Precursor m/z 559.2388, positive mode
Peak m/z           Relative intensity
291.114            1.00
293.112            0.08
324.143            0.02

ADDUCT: [2M+Na]+
FORMULA: C13H20N2O2S
INSTRUMENT: Bruker timsTOF Pro 2
COLLISION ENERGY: stepped 20/40/60 eV
CCS: 240.4
